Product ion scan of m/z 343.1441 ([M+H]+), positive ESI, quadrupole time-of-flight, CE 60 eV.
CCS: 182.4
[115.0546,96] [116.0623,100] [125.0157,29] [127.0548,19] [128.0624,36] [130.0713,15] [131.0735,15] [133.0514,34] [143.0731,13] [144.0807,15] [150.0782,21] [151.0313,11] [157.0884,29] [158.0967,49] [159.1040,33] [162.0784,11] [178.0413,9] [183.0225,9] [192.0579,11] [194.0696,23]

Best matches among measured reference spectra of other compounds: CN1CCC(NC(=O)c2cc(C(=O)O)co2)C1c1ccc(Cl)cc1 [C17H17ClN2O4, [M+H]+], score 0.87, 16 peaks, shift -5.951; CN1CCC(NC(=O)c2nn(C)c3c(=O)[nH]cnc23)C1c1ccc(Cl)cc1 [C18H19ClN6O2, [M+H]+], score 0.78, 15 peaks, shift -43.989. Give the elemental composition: C17H19ClN6. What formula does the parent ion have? C17H20ClN6+. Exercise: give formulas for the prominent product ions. 158.0967 C11H12N+, 116.0623 C9H8+, 115.0546 C9H7+. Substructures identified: tertiary amine, benzene ring, pyrrolidine, pyrazole, pyrimidine, aryl chloride. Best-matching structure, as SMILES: CN1CCC(Nc2ncnc3c2cnn3C)C1c1ccc(Cl)cc1.
